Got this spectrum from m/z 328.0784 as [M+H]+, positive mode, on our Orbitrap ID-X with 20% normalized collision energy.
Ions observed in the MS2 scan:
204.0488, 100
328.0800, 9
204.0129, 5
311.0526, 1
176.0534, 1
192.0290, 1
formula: C13H17N3O3S2
smiles: Cc1ccc(C)n1-c1sccc1C(=O)NCCS(N)(=O)=O
